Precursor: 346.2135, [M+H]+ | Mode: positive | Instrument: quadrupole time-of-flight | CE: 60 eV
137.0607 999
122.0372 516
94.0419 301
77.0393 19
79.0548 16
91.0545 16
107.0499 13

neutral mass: 345.2052
formula: C19H27N3O3
precursor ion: C19H28N3O3+
smiles: COc1cc(CNc2nnc(CC3CCCC3)o2)ccc1OC(C)C
